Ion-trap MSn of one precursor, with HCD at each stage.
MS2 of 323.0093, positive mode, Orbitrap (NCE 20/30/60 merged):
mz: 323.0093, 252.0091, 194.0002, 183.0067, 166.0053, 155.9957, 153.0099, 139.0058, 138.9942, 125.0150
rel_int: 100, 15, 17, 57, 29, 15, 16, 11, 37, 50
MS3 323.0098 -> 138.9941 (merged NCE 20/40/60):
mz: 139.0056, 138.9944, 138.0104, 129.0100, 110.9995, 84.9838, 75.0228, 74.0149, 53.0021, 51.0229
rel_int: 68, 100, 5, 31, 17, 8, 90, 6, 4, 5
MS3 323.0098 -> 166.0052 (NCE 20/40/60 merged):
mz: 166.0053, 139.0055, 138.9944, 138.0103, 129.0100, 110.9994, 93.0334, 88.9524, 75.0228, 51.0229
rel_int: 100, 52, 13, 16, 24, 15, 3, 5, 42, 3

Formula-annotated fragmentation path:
C13H9Cl2N4O2+ -(C6H5ClN4O)-> C7H4ClO+
Q: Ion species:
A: [M+H]+
Q: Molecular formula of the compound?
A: C13H8Cl2N4O2
Q: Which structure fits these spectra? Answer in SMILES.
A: O=C(Cn1nc2ccc(Cl)nn2c1=O)c1ccc(Cl)cc1
